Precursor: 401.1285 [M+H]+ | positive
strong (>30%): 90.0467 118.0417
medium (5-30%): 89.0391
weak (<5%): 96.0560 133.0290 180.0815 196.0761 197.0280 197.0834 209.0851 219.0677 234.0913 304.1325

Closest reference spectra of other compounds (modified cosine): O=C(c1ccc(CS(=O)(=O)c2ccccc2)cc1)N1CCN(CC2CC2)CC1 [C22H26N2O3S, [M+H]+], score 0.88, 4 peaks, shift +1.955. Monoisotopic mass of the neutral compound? 400.1205. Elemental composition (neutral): C19H20N4O4S. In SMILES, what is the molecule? CS(=O)(=O)Cc1ccc(C(=O)Nc2cccc(OCCn3cncn3)c2)cc1. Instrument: Bruker timsTOF Pro 2. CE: 60 eV. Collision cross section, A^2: 187.0.
